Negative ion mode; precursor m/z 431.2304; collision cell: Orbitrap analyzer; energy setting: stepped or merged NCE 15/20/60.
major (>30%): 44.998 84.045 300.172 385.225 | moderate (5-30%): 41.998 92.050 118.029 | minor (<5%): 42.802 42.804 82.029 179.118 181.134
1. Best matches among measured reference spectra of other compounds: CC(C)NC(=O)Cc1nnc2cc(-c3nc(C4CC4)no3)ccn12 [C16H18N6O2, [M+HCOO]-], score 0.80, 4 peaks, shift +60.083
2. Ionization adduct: [M+HCOO]-
3. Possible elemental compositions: C20H38Cl2F2 (+0.9 ppm), C14H36ClN6O2P (-1.0 ppm), C21H30N4O3 (+1.1 ppm); 25 CHNOPSFCl formulas within 5 ppm
4. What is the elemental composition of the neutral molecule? C21H30N4O3
5. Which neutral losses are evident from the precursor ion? CH2O2 (formic acid from the adduct) to 385.225
6. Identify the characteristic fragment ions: 41.998 = cyanate
7. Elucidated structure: c1(NC(=O)N2CCC(CN(C)C(=O)CCN3CCCC3=O)CC2)ccccc1
